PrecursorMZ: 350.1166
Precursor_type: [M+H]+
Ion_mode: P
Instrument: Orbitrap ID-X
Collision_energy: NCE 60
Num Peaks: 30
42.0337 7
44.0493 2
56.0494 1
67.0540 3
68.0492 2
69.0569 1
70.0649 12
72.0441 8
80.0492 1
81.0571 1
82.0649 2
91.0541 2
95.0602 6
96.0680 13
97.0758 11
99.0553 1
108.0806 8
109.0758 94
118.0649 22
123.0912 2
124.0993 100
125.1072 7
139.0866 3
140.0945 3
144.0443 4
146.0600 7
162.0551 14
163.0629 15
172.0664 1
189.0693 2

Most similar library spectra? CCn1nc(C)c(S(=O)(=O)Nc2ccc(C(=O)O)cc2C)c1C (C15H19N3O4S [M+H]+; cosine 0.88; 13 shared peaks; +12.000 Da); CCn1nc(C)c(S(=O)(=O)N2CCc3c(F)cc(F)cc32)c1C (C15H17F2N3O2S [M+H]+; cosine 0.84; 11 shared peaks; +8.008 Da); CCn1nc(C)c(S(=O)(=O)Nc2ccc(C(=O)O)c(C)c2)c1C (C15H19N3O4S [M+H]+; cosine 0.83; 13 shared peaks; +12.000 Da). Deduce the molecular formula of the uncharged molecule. C16H19N3O4S. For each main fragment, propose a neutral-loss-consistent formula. 163.0629 C9H9NO2+, 162.0551 C9H8NO2+, 124.0993 C7H12N2+, 118.0649 C8H8N+, 109.0758 C6H9N2+, 108.0806 C7H10N+, 97.0758 C5H9N2+, 96.0680 C5H8N2+. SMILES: CCn1nc(C)c(S(=O)(=O)N2CCc3cc(C(=O)O)ccc32)c1C.
